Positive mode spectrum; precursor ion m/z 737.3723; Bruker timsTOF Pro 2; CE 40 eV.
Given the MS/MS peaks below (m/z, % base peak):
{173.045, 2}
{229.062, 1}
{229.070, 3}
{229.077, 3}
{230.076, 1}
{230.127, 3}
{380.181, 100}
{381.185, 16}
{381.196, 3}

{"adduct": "[2M+Na]+", "formula": "C17H23N7O2", "precursor_ion": "C34H46N14NaO4+", "smiles": "CCN1C(=O)CC(C(=O)Nc2nncn2C2CC2)C1c1cnn(C)c1C"}
